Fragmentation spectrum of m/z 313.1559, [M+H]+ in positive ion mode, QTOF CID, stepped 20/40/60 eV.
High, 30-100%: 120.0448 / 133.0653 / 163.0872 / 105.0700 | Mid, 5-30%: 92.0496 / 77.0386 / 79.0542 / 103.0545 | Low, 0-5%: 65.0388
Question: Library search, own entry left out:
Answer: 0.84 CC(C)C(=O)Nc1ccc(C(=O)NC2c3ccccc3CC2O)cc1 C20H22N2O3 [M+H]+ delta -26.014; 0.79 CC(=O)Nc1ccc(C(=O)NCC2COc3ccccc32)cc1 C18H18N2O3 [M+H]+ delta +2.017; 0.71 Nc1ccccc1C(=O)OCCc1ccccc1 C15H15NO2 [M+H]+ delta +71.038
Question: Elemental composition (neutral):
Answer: C18H20N2O3
Question: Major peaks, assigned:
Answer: 163.0872 C9H11N2O+, 133.0653 C9H9O+, 120.0448 C7H6NO+, 105.0700 C8H9+, 92.0496 C6H6N+
Question: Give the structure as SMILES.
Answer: Cc1ccc(C)c(C(=O)Nc2ccc(C(=O)NCCO)cc2)c1
Question: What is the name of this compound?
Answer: N-{4-[(2-hydroxyethyl)carbamoyl]phenyl}-2,5-dimethylbenzamide
